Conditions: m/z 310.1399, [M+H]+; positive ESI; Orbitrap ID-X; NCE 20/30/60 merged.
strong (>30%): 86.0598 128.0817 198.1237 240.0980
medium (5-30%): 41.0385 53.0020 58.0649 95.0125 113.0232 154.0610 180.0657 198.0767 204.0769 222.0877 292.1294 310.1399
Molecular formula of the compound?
C14H19N3O5
Annotation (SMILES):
OC(=O)C1(C(=O)N2CCOC(c3noc(C(C)C)n3)C2)CC1
